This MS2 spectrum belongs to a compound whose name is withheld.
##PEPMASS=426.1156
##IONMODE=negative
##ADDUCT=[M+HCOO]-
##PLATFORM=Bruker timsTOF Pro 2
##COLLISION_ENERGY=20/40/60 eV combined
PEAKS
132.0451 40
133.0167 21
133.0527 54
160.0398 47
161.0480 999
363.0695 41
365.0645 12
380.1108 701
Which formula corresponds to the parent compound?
C19H18F3NO4
Structural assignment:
c12ccc(OCC(O)COc3cccc(C(F)(F)F)c3)cc1CCC(=O)N2
